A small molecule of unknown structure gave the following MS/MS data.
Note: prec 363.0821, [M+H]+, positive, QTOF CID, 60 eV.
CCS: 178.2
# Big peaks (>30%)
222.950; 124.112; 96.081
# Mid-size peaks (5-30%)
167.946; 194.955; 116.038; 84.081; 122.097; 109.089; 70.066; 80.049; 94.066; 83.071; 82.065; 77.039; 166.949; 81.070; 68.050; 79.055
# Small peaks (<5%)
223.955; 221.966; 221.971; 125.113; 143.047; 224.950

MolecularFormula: C16H19BrN4O. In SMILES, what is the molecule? C1(NC(=O)c2n[nH]c3ccc(Br)cc23)CCN(C2CC2)CC1.
